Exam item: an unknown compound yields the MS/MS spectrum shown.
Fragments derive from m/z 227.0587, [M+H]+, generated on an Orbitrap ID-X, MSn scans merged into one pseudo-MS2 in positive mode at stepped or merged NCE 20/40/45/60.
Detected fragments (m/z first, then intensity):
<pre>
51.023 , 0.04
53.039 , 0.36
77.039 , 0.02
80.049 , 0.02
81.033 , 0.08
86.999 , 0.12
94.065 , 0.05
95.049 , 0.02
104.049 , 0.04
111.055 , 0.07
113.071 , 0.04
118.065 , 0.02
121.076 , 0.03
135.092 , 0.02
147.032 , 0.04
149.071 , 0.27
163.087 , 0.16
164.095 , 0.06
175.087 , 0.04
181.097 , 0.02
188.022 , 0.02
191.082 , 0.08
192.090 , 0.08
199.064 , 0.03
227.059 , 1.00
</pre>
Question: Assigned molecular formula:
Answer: C10H11ClN2O2
Question: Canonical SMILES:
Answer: Cc1c(C)n2c(CCl)c(C)c(=O)n2c1=O
Question: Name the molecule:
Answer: Monochlorobimane
